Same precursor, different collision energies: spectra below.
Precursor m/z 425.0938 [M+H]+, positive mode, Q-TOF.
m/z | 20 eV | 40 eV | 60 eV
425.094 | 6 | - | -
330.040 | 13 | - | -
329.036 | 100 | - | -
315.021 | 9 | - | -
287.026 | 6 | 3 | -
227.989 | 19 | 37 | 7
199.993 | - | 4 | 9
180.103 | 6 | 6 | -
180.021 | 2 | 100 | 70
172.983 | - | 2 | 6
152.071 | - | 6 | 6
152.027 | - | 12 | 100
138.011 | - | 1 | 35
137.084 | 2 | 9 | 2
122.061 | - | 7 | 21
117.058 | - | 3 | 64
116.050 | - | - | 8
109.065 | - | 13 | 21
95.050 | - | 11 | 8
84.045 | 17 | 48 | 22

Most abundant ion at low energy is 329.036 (C13H14ClN2O4S+); at high energy it is 152.027 (C8H7ClN+).
{"fragments": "329.036 C13H14ClN2O4S+; 227.989 C9H7ClNO2S+; 180.021 C9H7ClNO+; 152.027 C8H7ClN+; 138.011 C7H5ClN+; 122.061 C7H8NO+; 117.058 C8H7N+; 109.065 C7H9O+", "formula": "C19H21ClN2O5S", "smiles": "CCc1ccc(C2COCCN2S(=O)(=O)c2cc3c(cc2Cl)CCC(=O)N3)o1"}
